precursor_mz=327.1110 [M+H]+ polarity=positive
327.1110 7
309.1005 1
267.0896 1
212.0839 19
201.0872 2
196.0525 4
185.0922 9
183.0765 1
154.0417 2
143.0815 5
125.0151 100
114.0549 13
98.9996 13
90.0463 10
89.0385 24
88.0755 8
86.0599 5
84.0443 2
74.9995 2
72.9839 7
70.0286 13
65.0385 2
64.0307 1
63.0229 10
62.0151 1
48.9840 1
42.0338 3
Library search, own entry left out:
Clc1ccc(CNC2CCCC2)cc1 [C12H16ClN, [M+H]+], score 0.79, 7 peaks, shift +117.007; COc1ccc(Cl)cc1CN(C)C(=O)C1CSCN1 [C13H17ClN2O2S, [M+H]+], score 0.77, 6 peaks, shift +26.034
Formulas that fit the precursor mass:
C15H19ClN2O4 (+1.2 ppm), C14H19N2O5P (+1.7 ppm), C13H21ClF2N2OS (+1.9 ppm), C12H20ClFN2O5 (-2.3 ppm), C11H20F2N4OS2 (-2.9 ppm); 30 CHNOPSFCl formulas within 5 ppm
Deduce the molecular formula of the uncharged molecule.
C15H19ClN2O4
Candidate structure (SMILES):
c1cc(Cl)ccc1CN(CCC(=O)O)C(=O)N1CCOCC1
Instrument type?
Orbitrap ID-X, MSn scans merged into one pseudo-MS2
CE:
merged NCE 15/20/40/60
